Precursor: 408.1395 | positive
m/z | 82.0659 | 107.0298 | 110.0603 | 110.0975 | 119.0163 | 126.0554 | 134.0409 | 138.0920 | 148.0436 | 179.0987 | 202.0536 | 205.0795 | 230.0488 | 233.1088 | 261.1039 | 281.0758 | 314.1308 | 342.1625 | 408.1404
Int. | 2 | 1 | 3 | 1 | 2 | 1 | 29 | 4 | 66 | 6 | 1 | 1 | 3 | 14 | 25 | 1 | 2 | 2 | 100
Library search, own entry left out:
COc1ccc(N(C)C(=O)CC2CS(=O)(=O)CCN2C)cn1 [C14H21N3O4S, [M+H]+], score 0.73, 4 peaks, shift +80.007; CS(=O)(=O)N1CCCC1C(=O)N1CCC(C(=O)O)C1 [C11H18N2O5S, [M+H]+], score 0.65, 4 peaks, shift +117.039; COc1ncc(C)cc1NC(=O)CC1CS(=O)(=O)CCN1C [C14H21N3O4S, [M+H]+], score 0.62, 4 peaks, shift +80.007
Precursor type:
[M+H]+
Which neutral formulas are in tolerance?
C17H16F3N7O2 (+1.1 ppm), C19H22FN3O4S (+1.8 ppm), C15H26Cl2F3N3O2 (-7.8 ppm); 155 CHNOPSFCl formulas within 10 ppm
Which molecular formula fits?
C19H22FN3O4S
Fragment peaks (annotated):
261.1039 C14H14FN2O2+; 233.1088 C13H14FN2O+; 179.0987 C10H12FN2+; 148.0436 C5H10NO2S+; 134.0409 C8H5FN+
Annotated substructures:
amide, lactam, sulfone, nitrile, benzene ring, aryl fluoride
Proper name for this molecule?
N-[(4-cyano-2-fluorophenyl)methyl]-1-(1,1-dioxo-1lambda6-thiolan-3-yl)-N-ethyl-5-oxopyrrolidine-3-carboxamide
Putative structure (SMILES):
CCN(Cc1ccc(C#N)cc1F)C(=O)C1CC(=O)N(C2CCS(=O)(=O)C2)C1
Instrument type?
Bruker timsTOF Pro 2
Collision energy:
20/40/60 eV combined
Collision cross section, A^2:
195.5
